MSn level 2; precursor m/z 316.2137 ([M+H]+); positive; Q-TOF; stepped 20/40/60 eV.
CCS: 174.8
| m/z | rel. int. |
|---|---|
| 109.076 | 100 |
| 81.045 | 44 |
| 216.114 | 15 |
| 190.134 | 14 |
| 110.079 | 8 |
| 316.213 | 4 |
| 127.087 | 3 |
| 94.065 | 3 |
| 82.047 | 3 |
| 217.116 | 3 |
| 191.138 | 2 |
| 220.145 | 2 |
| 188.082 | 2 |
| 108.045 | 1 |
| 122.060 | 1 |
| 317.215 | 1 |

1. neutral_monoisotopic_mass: 315.2059
2. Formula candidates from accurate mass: C17H25N5O (+1.6 ppm), C14H26FN5O2 (-2.0 ppm), C15H30N3O2P (-3.6 ppm), C16H30ClN3O (-4.2 ppm), C14H29N5OS (-9.1 ppm); 10 CHNOPSFCl formulas within 10 ppm
3. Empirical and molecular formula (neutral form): C17H25N5O
4. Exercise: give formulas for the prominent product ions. 216.114 C12H14N3O+; 109.076 C6H9N2+; 81.045 C4H5N2+
5. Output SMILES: CCn1cc(CN2CCCN(C(=O)c3cccn3C)CC2)cn1
